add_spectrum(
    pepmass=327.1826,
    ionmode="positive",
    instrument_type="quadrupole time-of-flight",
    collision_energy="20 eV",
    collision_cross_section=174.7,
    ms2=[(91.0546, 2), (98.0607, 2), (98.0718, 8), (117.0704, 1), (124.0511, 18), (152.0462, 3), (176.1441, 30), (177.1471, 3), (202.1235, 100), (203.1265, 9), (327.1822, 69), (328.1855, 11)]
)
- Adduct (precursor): [M+H]+
- Predicted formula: C18H22N4O2
- Functional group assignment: amide; benzene ring; piperidine; pyrazole
- Which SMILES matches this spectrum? Cn1ccc(NC(=O)C(=O)N2CCCCC2Cc2ccccc2)n1
